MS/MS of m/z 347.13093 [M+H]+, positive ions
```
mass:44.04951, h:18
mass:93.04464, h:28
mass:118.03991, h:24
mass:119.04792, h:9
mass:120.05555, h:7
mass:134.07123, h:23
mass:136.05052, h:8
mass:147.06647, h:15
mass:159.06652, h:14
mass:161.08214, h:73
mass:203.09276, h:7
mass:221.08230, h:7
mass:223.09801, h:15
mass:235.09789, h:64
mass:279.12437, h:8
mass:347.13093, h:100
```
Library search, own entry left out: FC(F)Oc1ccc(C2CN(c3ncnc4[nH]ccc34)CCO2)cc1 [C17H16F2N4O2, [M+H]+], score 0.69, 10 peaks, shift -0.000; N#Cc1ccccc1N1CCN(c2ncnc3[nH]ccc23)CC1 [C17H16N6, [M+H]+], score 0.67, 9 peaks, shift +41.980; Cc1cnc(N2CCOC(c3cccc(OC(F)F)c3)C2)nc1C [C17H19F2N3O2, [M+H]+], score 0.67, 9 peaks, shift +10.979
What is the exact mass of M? 346.1241
Which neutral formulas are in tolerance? C9H20F2N6O4S (+0.5 ppm), C17H16F2N4O2 (-1.4 ppm), C18H20FN2O2P (-2.9 ppm), C12H19F5N4S (-4.1 ppm); 43 CHNOPSFCl formulas within 5 ppm
Which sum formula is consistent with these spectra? C17H16F2N4O2
Please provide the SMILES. FC(F)Oc1cccc(C2CN(c3ncnc4[nH]ccc34)CCO2)c1
Instrument: Orbitrap ID-X
Collision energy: merged NCE 20/45/60
